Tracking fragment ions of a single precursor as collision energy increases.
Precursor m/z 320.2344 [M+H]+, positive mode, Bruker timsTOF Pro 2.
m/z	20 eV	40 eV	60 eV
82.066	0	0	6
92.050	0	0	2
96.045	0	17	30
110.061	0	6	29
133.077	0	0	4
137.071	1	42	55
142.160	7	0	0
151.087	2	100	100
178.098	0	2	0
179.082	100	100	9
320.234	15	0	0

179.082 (C9H11N2O2+) dominates at low energy and 151.087 (C8H11N2O+) at high energy.
fragments	179.082 C9H11N2O2+, 151.087 C8H11N2O+, 137.071 C7H9N2O+, 110.061 C6H8NO+, 96.045 C5H6NO+
formula	C18H29N3O2
smiles	Cc1nc(C)c(CCC(=O)NCC2CCCCCCC2)c(=O)[nH]1
